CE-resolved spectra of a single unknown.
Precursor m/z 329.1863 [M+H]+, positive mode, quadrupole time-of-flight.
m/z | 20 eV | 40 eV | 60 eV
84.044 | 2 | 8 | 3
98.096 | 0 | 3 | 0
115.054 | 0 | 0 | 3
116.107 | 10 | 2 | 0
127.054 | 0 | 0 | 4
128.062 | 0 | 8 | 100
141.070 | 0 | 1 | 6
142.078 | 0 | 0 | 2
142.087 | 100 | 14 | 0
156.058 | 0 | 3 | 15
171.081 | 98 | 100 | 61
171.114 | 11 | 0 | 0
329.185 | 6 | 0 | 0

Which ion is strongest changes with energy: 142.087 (C7H12NO2+) at the low end, 128.062 (C10H8+) at the high end.
1. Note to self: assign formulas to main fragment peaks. 171.114 C8H15N2O2+, 171.081 C12H11O+, 156.058 C11H8O+, 142.087 C7H12NO2+, 128.062 C10H8+
2. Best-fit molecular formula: C19H24N2O3
3. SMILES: COc1ccc2cc(CNC(=O)N3CC(C)OC(C)C3)ccc2c1
4. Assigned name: N-[(6-methoxynaphthalen-2-yl)methyl]-2,6-dimethylmorpholine-4-carboxamide
